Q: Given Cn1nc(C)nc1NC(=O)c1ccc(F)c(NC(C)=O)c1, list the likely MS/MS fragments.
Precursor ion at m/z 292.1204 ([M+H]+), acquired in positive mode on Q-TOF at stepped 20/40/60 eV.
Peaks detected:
180.047:100,
292.121:89,
110.041:53,
138.036:23,
274.111:14,
90.035:13,
152.052:9
